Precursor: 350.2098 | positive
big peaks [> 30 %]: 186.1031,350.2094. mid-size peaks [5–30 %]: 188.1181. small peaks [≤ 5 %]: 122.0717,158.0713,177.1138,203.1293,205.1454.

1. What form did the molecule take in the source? [M+H]+
2. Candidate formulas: C18H28ClN5 (-2.3 ppm), C15H31N3O4S (-2.9 ppm), C19H23N7 (+2.9 ppm), C10H26F3N7O3 (-6.9 ppm); 28 CHNOPSFCl formulas within 10 ppm
3. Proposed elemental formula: C19H23N7
4. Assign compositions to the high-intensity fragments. 203.1293 C11H15N4+, 188.1181 C11H14N3+, 186.1031 C11H12N3+
5. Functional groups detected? tertiary amine, benzene ring, piperazine, pyrimidine
6. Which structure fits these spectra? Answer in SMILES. c1ccc2nc(NCCCN3CCN(c4ncccn4)CC3)cnc2c1
7. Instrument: Bruker timsTOF Pro 2
8. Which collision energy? 20 eV
9. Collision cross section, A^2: 182.3
